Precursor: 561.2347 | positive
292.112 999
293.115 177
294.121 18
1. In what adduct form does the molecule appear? [2M+Na]+
2. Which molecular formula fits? C14H17F2NO2
3. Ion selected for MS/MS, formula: C28H34F4N2NaO4+
4. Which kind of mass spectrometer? Bruker timsTOF Pro 2
5. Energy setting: 20 eV
6. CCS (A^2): 225.3
